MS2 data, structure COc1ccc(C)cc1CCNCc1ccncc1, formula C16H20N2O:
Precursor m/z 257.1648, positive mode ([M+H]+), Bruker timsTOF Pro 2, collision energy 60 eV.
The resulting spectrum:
mass: 77.040,79.056,80.051,91.055,93.071,102.048,103.055,104.063,105.071,115.055,117.071,119.050,119.086,133.065,134.073
Int.: 233,37,35,999,41,28,172,171,77,339,201,75,60,122,104
Ion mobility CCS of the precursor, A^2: 162.9
